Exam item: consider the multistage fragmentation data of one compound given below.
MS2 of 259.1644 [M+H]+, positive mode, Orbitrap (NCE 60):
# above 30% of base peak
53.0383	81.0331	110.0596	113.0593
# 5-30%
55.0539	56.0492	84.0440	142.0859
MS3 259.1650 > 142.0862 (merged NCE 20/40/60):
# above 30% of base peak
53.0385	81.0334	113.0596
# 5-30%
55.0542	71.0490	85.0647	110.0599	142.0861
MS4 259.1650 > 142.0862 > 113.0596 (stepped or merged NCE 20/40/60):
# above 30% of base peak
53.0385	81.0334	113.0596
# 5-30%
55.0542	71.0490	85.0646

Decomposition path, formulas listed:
C12H23N2O4+ -(C5H11NO2)-> C7H12NO2+ -(CH3N)-> C6H9O2+
formula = C12H22N2O4
smiles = COC(=O)C1CNCCC1NC(=O)OC(C)(C)C
